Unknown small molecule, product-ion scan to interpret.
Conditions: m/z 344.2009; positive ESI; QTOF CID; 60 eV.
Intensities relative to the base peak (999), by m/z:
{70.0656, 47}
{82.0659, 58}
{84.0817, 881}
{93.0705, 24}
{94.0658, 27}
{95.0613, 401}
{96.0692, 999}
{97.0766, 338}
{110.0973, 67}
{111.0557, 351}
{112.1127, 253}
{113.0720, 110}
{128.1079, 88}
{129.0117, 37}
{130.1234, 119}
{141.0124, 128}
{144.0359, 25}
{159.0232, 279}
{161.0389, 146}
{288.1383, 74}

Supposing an [M+H]+ ion, M works out to 344.2009 - 1.0073 = 343.1936 Da.
The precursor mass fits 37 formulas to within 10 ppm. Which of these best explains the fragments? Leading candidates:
C14H23F2N7O +1.2 ppm, 94%
C16H29N3O3S +1.9 ppm, 100%
C12H25N9OS +9.7 ppm, 90%
Highest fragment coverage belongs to C16H29N3O3S, which deviates by +1.9 ppm and has RDBE 4.
MS2 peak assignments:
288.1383 C12H22N3O3S+, loss of butene (C4H8)
141.0124 C5H5N2OS+, loss of C11H25NO2
130.1234 C7H16NO+, loss of C9H14N2O2S
128.1079 C7H14NO+, loss of C9H16N2O2S
112.1127 C7H14N+, loss of C9H16N2O3S
97.0766 C5H9N2+, loss of C11H21NO3S
96.0692 C5H8N2+, loss of C11H22NO3S
95.0613 C5H7N2+, loss of C11H23NO3S
84.0817 C5H10N+, loss of C11H20N2O3S
Pieces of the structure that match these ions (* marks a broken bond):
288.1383 *n1nc(C)c(S(=O)(=O)N2CC(C)OC(C)(C)C2)c1C
130.1234 *N1CC(C)OC(C)(C)C1
128.1079 *N1CC(C)OC(C)(C)C1
97.0766 *c1c(C)nn(*)c1C
Structure: Cc1nn(C(C)(C)C)c(C)c1S(=O)(=O)N1CC(C)OC(C)(C)C1 (C16H29N3O3S).
